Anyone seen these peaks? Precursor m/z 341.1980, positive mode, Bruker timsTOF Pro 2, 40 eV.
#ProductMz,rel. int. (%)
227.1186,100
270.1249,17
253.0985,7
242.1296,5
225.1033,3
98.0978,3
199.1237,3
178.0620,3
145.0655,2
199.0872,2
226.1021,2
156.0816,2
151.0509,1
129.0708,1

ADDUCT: [M+H]+
NEUTRAL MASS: 340.1899
PRECURSOR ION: C19H25N4O2+
FRAGMENTS: 270.1249 C15H16N3O2+, 253.0985 C15H13N2O2+, 242.1296 C14H16N3O+, 227.1186 C14H15N2O+, 225.1033 C14H13N2O+, 199.1237 C13H15N2+, 98.0978 C6H12N+
NEUTRAL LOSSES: C4H9N (pyrrolidine) to 270.1249
FORMULA: C19H24N4O2
RDBE: 10
GROUPS: lactam, tertiary amine, urea, benzene ring, pyrrolidine
NAME: 4-(4-methylphenyl)-6-[2-(pyrrolidin-1-yl)ethyl]-1H,2H,3H,4H,5H,6H,7H-pyrrolo[3,4-d]pyrimidine-2,5-dione
SMILES: Cc1ccc(C2NC(=O)NC3=C2C(=O)N(CCN2CCCC2)C3)cc1
